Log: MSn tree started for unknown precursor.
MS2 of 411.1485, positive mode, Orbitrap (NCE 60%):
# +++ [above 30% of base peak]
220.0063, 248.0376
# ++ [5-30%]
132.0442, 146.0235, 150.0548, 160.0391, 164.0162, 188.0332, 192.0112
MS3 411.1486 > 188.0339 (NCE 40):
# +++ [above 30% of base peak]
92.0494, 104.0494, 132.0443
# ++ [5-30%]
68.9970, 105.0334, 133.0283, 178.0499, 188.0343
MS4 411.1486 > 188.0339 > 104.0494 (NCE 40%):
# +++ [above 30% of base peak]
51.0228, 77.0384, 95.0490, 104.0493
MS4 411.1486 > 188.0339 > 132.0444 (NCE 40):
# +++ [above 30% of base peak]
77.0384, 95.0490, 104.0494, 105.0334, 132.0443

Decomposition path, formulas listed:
C21H23N4O3S+ -(C11H17N3S)-> C10H6NO3+ -(C3O3)-> C7H6N+
C21H23N4O3S+ -(C11H17N3S)-> C10H6NO3+ -(C2O2)-> C8H6NO+
Determine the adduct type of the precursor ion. [M+H]+. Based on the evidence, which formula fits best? C21H22N4O3S. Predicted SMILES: c1(N2CCN(C(=O)c3cccc(NC(=O)C4=CSCCO4)c3)CC2)ccccn1. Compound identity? N-{3-[4-(PYRIDIN-2-YL)PIPERAZINE-1-CARBONYL]PHENYL}-5,6-DIHYDRO-1,4-OXATHIINE-2-CARBOXAMIDE.
